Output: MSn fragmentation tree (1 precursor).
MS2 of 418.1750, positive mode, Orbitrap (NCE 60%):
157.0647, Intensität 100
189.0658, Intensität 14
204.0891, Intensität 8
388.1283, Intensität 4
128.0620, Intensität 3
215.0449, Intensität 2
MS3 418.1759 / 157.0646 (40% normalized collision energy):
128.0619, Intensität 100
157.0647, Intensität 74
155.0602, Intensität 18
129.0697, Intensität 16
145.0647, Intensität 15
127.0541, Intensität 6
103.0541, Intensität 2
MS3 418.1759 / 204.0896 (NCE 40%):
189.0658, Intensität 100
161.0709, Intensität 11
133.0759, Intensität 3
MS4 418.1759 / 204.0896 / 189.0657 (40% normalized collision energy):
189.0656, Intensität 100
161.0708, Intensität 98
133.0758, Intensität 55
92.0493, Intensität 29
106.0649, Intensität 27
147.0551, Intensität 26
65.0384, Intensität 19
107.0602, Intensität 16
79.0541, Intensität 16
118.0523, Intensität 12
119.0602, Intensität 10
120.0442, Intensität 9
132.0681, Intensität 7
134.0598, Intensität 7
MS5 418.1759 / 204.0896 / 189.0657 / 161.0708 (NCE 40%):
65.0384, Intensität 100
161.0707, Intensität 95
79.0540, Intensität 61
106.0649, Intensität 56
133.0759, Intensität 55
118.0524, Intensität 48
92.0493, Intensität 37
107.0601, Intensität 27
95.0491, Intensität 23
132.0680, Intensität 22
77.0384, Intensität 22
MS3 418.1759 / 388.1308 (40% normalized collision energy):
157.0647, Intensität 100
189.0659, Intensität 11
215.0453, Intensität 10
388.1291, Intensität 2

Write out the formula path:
C24H24N3O4+, minus C13H15N3O3 gives C11H9O+
C24H24N3O4+, minus C13H12NO2 gives C11H12N2O2+, minus CH3 gives C10H9N2O2+, minus CO gives C9H9N2O+
C24H24N3O4+, minus C2H6 gives C22H18N3O4+
1. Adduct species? [M+H]+
2. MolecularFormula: C24H23N3O4
3. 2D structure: n1c(-c2cc(OC)ccc2OC)cc(C(=O)NCc2ccc(-c3ccoc3)cc2)n1C
